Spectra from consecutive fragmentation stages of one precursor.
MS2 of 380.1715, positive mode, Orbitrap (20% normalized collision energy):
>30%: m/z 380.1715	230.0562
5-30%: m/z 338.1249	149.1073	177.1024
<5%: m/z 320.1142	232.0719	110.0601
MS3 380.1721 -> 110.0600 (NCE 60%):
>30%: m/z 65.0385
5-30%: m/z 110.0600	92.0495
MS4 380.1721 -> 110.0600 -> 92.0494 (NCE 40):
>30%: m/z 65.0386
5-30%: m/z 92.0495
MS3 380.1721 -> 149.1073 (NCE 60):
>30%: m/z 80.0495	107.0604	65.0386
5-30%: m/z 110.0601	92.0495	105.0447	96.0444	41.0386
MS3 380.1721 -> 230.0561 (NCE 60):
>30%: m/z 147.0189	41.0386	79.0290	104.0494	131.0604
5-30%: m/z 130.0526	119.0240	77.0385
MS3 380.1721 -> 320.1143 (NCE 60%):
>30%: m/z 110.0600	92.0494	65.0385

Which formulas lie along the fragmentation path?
C20H22N5O3+ -(C11H9N3O3)-> C9H13N2+
C20H22N5O3+ -(C9H14N2)-> C11H8N3O3+
C20H22N5O3+ -(C3H8O)-> C17H14N5O2+
- Adduct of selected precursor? [M+H]+
- What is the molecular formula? C20H21N5O3
- Give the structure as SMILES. CC(C)N(Cc1ccccn1)C(=O)c1cnc2c(c1)c(=O)[nH]c(=O)n2C1CC1
